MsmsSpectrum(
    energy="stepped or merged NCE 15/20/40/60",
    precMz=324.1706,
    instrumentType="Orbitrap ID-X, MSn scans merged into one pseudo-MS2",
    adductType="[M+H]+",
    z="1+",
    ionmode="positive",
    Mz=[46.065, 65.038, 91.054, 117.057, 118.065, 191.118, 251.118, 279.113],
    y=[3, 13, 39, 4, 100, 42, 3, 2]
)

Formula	C19H21N3O2
Smiles	CCNC(=O)C1Cc2ccccc2N1C(=O)NCc1ccccc1
